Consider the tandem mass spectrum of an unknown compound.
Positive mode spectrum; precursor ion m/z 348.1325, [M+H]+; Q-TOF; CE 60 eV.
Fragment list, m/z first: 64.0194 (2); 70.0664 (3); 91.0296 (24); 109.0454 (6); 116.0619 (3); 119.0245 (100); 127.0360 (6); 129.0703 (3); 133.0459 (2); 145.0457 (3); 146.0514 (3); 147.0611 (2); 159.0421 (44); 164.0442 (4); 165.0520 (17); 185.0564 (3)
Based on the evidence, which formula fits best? C18H16F3N3O
Give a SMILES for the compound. FC(F)(F)c1cccc(C2CCCN(C(=O)c3c[nH]c(C#N)c3)C2)c1
